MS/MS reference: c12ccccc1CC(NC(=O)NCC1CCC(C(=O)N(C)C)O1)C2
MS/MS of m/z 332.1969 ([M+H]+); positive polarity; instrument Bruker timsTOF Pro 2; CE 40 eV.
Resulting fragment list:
72.0450 21 C3H6NO+
82.0293 13 C4H4NO+
82.0660 11 C5H8N+
83.0497 19 C5H7O+
98.0604 51 C5H8NO+
100.0762 8 C5H10NO+
117.0703 40 C9H9+
126.0553 57 C6H8NO2+
138.0918 12 C8H12NO+
156.1023 100 C8H14NO2+
173.1289 12 C8H17N2O2+
199.1083 50 C9H15N2O3+
CCS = 182.9
